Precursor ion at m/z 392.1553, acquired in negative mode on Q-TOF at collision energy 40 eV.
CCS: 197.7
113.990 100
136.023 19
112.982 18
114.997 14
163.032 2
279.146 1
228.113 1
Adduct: [M-H]-
Formula: C21H23N5OS
Precursor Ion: C21H22N5OS-
Smiles: O=C(NCc1nnc(-c2ccccc2)s1)N1CCCCCC1c1ccncc1
Name: N-[(5-phenyl-1,3,4-thiadiazol-2-yl)methyl]-2-(pyridin-4-yl)azepane-1-carboxamide
